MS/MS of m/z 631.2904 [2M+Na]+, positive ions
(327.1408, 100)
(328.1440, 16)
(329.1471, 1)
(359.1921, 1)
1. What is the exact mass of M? 304.1511
2. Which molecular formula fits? C13H19F3N4O
3. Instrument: Bruker timsTOF Pro 2
4. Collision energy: 20 eV
5. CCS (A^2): 242.8
